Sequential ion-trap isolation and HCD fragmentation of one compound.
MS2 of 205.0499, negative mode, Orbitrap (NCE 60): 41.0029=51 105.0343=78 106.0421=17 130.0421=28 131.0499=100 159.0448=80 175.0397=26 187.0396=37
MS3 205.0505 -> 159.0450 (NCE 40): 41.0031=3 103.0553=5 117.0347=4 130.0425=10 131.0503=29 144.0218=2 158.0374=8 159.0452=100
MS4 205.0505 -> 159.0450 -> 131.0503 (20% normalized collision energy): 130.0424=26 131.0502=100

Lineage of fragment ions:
C11H9O4- -(CH2O2)-> C10H7O2- -(CO)-> C9H7O-
Which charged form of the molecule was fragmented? [M-H]-
Which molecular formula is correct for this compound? C11H10O4
Assign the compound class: Phenylpropanoids and polyketides / Isocoumarins and derivatives
Report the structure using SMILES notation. Cc1cc(O)cc2c(=O)oc(CO)cc12
